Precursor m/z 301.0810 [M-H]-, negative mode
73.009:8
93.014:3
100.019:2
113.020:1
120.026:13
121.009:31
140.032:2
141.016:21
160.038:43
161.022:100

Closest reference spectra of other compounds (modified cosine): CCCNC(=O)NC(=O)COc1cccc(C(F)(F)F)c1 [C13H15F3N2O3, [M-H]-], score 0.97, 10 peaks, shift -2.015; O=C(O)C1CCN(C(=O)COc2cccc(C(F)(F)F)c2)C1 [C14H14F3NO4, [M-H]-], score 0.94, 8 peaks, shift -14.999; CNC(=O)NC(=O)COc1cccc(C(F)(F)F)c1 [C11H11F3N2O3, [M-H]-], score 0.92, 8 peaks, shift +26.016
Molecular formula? C13H13F3N2O3
Top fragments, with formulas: 161.022 C7H4F3O-; 141.016 C7H3F2O-; 121.009 C7H2FO-; 73.009 C6H-
What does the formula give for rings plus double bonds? 7
Deduced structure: O=C(COc1cccc(C(F)(F)F)c1)NC(=O)NC1CC1
Which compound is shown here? 3-cyclopropyl-1-{2-[3-(trifluoromethyl)phenoxy]acetyl}urea
MS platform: Bruker timsTOF Pro 2
CE: 60 eV
Collision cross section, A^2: 169.5
